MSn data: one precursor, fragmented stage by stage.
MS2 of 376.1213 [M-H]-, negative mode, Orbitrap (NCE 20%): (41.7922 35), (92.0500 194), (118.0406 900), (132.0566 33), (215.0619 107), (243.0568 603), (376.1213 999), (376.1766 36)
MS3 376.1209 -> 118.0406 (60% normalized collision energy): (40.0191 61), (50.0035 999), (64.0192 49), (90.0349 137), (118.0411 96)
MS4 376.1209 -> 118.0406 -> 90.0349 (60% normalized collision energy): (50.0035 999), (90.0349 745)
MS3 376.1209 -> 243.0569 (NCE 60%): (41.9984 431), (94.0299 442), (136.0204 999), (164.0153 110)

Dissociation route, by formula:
C20H15FN5O2- -(C14H11FN2O2)-> C6H4N3- -(N2)-> C6H4N-
Give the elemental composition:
C20H16FN5O2
Molecular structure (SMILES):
O=C(Cn1nnc2ccccc21)NCc1ccc(Oc2cccnc2)c(F)c1
